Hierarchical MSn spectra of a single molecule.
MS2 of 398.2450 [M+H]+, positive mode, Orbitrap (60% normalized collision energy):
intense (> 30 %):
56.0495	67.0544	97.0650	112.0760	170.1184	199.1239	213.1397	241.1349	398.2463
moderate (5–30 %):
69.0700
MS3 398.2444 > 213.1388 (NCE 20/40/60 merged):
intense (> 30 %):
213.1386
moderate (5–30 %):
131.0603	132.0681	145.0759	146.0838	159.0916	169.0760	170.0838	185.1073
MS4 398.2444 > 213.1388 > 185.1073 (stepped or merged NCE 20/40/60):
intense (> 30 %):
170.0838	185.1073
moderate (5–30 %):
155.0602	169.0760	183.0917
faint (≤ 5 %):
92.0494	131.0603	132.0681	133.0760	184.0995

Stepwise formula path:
C23H32N3O3+ -(C9H15NO3)-> C14H17N2+ -(C2H4)-> C12H13N2+
- Molecular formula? C23H31N3O3
- Resolved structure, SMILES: C(=O)(Cn1c(C2CCCCC2)nc2ccccc21)N1CCOC2(CCOCC2)C1
